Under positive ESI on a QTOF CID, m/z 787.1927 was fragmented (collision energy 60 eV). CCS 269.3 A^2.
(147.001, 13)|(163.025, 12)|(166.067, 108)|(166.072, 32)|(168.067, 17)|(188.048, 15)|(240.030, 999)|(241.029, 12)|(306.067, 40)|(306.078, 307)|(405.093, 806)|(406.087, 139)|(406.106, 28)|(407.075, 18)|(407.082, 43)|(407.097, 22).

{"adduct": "[2M+Na]+", "formula": "C17H22N2O4S2", "fragments": "240.030 C8H11NNaO4S+", "rdbe": "8", "groups": "methoxy; sulfonamide; benzene ring; thiazole", "smiles": "COc1ccc(S(=O)(=O)NC2(c3nc(C)cs3)CCCC2)cc1OC"}
